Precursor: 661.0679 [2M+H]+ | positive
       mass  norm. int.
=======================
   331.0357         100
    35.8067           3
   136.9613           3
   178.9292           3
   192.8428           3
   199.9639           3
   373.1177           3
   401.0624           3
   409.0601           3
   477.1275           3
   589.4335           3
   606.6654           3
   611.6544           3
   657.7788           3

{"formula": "C10H10F4N2O4S", "precursor_ion": "C20H21F8N4O8S2+", "instrument": "Bruker timsTOF Pro 2", "collision_energy": "20 eV", "ccs": "216.7"}
